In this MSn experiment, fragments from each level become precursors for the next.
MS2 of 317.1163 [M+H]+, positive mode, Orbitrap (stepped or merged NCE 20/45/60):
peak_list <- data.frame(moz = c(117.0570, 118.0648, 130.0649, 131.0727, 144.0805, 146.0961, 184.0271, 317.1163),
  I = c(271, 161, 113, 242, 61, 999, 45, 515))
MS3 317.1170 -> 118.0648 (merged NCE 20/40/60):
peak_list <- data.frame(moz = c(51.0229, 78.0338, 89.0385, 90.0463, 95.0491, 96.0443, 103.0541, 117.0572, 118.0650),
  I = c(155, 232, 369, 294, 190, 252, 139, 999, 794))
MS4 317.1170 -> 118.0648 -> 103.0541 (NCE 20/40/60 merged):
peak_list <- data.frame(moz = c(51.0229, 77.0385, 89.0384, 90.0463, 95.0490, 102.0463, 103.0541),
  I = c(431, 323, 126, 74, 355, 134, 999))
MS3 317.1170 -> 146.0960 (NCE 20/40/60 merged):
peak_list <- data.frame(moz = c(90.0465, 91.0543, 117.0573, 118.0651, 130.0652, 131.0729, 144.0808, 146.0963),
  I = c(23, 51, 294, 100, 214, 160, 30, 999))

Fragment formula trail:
C16H18ClN4O+ -(C8H10ClN3O)-> C8H8N+ -(HN)-> C8H7+
C16H18ClN4O+ -(C6H6ClN3O)-> C10H12N+
Formula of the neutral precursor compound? C16H17ClN4O
Structure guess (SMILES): NC(=O)c1cnc(N2CCC(c3ccccn3)CC2)c(Cl)c1
